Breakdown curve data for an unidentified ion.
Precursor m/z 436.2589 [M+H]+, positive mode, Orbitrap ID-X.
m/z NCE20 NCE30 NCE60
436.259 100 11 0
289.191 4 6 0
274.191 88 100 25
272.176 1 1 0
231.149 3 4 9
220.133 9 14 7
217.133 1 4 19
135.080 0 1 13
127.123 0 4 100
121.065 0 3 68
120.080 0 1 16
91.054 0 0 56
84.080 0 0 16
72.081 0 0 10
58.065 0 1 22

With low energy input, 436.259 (C26H34N3O3+) is the prominent product ion; with high energy input, 127.123 (C7H15N2+) is.
Major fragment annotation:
274.191 C16H24N3O+; 220.133 C13H18NO2+; 217.133 C13H17N2O+; 135.080 C9H11O+; 127.123 C7H15N2+; 121.065 C8H9O+; 120.080 C8H10N+; 91.054 C7H7+
Molecular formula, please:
C26H33N3O3
Output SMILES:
COc1ccccc1CCC(=O)N1CCCN(C2CCN(Cc3ccccc3)C2=O)CC1
Known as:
1-BENZYL-3-{4-[3-(2-METHOXYPHENYL)PROPANOYL]-1,4-DIAZEPAN-1-YL}PYRROLIDIN-2-ONE
